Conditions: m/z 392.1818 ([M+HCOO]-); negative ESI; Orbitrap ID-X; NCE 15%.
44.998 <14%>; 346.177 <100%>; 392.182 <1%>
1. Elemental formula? C18H25N3O4
2. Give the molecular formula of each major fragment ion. 346.177 C18H24N3O4-
3. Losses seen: CH2O2 (formic acid from the adduct) to 346.177
4. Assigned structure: NC(=O)C1(O)CCN(C(=O)c2ccnc(OC3CCCCC3)c2)CC1
